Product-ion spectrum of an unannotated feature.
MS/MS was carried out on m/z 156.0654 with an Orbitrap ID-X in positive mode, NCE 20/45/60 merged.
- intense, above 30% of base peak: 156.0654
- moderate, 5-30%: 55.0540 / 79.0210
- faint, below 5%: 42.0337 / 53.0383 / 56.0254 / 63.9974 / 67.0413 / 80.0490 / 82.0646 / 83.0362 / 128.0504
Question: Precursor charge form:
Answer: [M+H]+
Question: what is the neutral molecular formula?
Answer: C7H9NO3
Question: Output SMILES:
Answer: CCCc1coc(C(=O)O)n1
